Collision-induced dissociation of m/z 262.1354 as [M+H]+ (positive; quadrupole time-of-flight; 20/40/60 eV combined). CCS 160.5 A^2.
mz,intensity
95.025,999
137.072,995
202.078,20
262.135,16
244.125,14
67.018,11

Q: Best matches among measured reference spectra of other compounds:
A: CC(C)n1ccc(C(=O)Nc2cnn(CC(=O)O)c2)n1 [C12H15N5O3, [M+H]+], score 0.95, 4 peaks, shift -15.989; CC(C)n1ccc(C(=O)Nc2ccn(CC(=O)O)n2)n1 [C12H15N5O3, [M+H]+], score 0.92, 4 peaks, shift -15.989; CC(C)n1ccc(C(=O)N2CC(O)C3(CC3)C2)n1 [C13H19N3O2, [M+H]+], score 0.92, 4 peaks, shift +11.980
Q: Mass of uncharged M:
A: 261.1277
Q: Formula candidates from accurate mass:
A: C14H16FN3O (+1.5 ppm), C11H17F2N3O2 (-2.9 ppm), C13H21ClFNO (-5.5 ppm), C17H15N3 (+5.8 ppm); 12 CHNOPSFCl formulas within 10 ppm
Q: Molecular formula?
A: C14H16FN3O
Q: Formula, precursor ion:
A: C14H17FN3O+
Q: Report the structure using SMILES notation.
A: Cc1ccc(NC(=O)c2ccn(C(C)C)n2)c(F)c1
